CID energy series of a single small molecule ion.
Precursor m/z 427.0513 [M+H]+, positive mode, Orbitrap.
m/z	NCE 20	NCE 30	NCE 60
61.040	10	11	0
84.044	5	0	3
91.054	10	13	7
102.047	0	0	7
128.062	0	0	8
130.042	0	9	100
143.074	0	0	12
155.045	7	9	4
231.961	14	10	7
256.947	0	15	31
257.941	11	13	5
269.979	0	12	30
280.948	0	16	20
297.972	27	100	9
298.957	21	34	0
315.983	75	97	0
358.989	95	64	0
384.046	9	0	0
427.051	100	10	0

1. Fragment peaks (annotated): 358.989 C12H12IN2O3+; 315.983 C11H11INO2+; 298.957 C11H8IO2+; 297.972 C11H9INO+; 280.948 C11H6IO+; 269.979 C10H9IN+; 257.941 C8H5INO+; 231.961 C7H7IN+
2. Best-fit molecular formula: C17H19IN2O3
3. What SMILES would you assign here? CC1=C(C(=O)OC2CCCC2)C(c2cccc(I)c2)NC(=O)N1
